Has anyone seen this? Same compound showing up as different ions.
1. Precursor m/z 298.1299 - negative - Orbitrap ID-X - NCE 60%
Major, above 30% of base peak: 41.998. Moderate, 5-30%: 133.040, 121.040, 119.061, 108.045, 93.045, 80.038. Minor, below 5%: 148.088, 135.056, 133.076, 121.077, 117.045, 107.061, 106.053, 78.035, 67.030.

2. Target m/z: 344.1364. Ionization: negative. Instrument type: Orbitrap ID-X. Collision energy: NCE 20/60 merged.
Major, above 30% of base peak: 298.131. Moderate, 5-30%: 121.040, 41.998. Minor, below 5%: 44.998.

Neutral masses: 299.1372 from 298.1299 as [M-H]-, 299.1382 from 344.1364 as [M+HCOO]-.
{"formula": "C15H17N5O2", "fragments": "from the [M+HCOO]- precursor, 298.131 C15H16N5O2-; 121.040 C6H5N2O-; 41.998 CNO-", "smiles": "C1CC(c2ncc[nH]2)CN(C(=O)c2ccc(C(N)=O)nc2)C1"}
